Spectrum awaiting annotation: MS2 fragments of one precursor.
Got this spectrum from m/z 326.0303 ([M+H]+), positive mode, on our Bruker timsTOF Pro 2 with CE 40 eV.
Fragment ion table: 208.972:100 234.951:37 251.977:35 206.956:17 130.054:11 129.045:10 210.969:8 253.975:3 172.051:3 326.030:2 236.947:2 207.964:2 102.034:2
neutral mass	325.0226
precursor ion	C13H14BrFN3O+
fragments	251.977 C9H7BrN3O+, 234.951 C9H4BrN2O+, 129.045 C8H5N2+
formula	C13H13BrFN3O
smiles	c1c(C(=O)NC(C)(C)CF)cc2nccnc2c1Br
